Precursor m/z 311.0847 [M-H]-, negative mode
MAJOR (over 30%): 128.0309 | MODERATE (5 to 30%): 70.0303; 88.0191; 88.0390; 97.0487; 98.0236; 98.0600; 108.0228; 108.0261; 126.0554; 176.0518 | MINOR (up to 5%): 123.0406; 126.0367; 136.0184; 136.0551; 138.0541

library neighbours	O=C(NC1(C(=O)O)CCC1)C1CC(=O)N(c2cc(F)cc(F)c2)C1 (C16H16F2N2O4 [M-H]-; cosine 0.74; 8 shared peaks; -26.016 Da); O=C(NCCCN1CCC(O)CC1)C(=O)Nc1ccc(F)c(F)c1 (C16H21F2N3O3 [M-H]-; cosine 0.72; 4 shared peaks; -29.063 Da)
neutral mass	312.0922
formula	C14H14F2N2O4
precursor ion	C14H13F2N2O4-
fragments	176.0518 C10H7FNO-; 128.0309 C6H4F2N-; 126.0554 C6H8NO2-; 98.0600 C5H8NO-; 98.0236 C4H4NO2-; 88.0390 C3H6NO2-; 88.0191 C6H2N-; 70.0303 C3H4NO-
groups	carboxylic acid; amide; lactam; benzene ring; aryl fluoride
smiles	CC(NC(=O)C1CC(=O)N(c2ccc(F)cc2F)C1)C(=O)O
instrument	Bruker timsTOF Pro 2
collision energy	40 eV
ccs	181.5
